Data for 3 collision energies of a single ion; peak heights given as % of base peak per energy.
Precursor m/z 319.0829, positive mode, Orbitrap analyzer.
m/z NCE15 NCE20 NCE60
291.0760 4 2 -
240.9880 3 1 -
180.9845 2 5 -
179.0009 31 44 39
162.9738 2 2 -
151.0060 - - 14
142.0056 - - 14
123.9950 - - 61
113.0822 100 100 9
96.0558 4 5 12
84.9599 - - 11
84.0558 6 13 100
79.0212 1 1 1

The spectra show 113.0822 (C4H9N4+) as the strongest signal at low energy, with 84.0558 (C3H6N3+) taking its place at high energy.
{"adduct": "[M+H]+", "fragments": "123.9950 C6H3ClN+; 113.0822 C4H9N4+; 96.0558 C4H6N3+; 84.0558 C3H6N3+", "formula": "C12H11ClN8O", "smiles": "Cn1cnnc1CNC(=O)c1ccc(-n2cnnn2)cc1Cl"}
